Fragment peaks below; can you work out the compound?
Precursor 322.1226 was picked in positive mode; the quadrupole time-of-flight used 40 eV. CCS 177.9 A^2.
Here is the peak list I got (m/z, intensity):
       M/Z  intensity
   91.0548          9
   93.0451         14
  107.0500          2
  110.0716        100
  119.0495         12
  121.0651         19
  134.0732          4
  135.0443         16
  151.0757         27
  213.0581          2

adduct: [M+H]+
diagnostic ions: 91.0548 = benzyl/tropylium
formula: C15H19N3O3S
groups: methoxy, aniline nitrogen, benzene ring, pyrimidine
smiles: COc1cc(C(C)Nc2nccc(C)n2)ccc1S(C)(=O)=O
